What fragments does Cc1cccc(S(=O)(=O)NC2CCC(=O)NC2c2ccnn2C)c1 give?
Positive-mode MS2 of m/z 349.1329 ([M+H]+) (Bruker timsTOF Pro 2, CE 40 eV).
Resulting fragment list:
* (83.0610 12)
* (91.0547 24)
* (95.0608 8)
* (133.0763 13)
* (134.0735 8)
* (136.0871 10)
* (148.0873 31)
* (149.0949 22)
* (150.1029 100)
* (176.0821 9)
* (177.0899 59)
* (194.1167 11)
